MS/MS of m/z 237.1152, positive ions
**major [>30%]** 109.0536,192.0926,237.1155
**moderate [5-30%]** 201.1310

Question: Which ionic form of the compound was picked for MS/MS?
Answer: [M+H-H2O]+
Question: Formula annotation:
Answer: C11H15FN4O2
Question: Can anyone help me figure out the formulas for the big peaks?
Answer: 192.0926 C10H11FN3+
Question: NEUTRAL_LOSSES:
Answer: CH3NO (formamide (or NH3 + CO)) to 192.0926
Question: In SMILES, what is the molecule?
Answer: OC1(CC(N)=O)CCCN(c2ncc(F)cn2)C1
Question: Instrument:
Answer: Bruker timsTOF Pro 2
Question: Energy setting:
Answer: stepped 20/40/60 eV
Question: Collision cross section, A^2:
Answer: 149.1
